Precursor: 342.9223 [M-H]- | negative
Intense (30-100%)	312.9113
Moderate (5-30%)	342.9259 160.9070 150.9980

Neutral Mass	343.9289
Formula	C11H9BrN2O2S2
Precursor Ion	C11H8BrN2O2S2-
Fragments	312.9113 C10H6BrN2OS2-, 160.9070 C4H2BrS-, 150.9980 C6H3N2OS-
Groups	amide, thiophene, thiazole, aryl bromide
Smiles	C1COCc2sc(NC(=O)c3sccc3Br)nc21
Instrument	Bruker timsTOF Pro 2
Collision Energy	20 eV
Ccs	167.9
